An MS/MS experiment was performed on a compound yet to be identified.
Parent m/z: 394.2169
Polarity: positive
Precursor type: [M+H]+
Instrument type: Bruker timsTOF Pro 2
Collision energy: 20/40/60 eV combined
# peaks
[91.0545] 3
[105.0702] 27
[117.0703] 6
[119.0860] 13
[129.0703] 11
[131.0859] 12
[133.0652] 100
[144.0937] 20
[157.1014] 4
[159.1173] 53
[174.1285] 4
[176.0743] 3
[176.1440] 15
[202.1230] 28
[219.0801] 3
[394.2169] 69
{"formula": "C20H31N3O3S", "smiles": "Cc1ccc(C2CCN(C(=O)NCC3CCN(S(C)(=O)=O)CC3)C2)c(C)c1"}
